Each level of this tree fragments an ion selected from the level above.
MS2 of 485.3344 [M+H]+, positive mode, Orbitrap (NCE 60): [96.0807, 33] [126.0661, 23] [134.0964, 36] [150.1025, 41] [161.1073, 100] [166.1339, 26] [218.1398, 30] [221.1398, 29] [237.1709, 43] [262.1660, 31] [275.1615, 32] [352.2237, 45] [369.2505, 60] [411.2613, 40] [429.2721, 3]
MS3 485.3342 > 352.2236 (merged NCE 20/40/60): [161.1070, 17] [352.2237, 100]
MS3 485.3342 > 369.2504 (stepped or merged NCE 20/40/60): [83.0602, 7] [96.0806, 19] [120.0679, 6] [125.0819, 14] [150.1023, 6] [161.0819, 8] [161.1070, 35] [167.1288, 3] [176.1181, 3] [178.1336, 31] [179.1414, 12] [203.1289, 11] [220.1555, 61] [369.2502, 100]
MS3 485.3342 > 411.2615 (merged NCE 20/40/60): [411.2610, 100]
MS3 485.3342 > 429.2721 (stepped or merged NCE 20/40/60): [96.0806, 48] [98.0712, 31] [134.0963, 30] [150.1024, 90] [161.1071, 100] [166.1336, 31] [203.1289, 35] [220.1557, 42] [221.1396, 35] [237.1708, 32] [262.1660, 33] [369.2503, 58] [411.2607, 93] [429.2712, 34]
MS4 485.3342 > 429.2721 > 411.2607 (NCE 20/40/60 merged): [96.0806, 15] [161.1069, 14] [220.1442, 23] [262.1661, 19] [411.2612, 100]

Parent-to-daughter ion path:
C25H41N8O2+ -(C6H15NO2)-> C19H26N7+
C25H41N8O2+ -(C6H12O2)-> C19H29N8+
C25H41N8O2+ -(C4H10O)-> C21H31N8O+
C25H41N8O2+ -(C4H8)-> C21H33N8O2+ -(H2O)-> C21H31N8O+
MolecularFormula: C25H40N8O2. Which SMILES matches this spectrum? CC(=O)NC1CC(NC(C)(C)C)CCC1N1CCC(Nc2ncnc3cc(C(C)(C)C)nn23)C1=O.
